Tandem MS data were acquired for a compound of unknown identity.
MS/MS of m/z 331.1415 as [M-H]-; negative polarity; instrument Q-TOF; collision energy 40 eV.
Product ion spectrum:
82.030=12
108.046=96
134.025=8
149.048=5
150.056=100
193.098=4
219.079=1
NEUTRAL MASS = 332.1485
PRECURSOR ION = C16H19N4O4-
FRAGMENTS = 193.098 C10H13N2O2-; 150.056 C8H8NO2-; 134.025 C7H4NO2-; 108.046 C6H6NO-; 82.030 C4H4NO-
FORMULA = C16H20N4O4
RDBE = 9
GROUPS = amide, urea, benzene ring
SMILES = CC(=O)Nc1cccc(OCCNC(=O)NCc2cc(C)on2)c1
